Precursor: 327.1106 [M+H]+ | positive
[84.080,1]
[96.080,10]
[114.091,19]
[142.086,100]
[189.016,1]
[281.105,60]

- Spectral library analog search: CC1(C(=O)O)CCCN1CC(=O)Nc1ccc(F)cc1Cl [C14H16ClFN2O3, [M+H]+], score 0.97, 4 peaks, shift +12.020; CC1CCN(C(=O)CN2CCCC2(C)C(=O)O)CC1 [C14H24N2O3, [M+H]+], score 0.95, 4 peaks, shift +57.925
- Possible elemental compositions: C15H19ClN2O4 (0.0 ppm), C10H16F2N4O6 (-1.4 ppm), C15H25Cl2FS (-1.5 ppm), C8H19ClN8O2S (-2.1 ppm), C12H20ClFN2O5 (-3.5 ppm); 30 CHNOPSFCl formulas within 5 ppm
- What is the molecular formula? C15H19ClN2O4
- Which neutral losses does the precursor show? CH2O2 (formic acid (or H2O + CO)) to 281.105
- Sum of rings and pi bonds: 7
- Structure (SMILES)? COc1ccc(NC(=O)CN2CCCC2(C)C(=O)O)cc1Cl
- Instrument: Orbitrap ID-X
- Which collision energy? NCE 30%
